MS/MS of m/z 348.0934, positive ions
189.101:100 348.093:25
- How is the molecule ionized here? [M+H]+
- Molecular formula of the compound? C15H14FN5O2S
- What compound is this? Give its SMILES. c1(F)ccc(S(=O)(=O)Nc2cc(C)nn2-c2ccc(C)nn2)cc1
- Instrument: Bruker timsTOF Pro 2
- Collision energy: 20 eV
- CCS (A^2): 174.3
